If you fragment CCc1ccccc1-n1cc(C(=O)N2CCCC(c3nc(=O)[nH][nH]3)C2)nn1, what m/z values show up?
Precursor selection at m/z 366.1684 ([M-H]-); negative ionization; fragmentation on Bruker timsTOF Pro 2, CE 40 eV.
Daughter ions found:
	187.088[15]
	172.064[3]
	167.094[100] C7H11N4O-
	165.078[7] C7H9N4O-
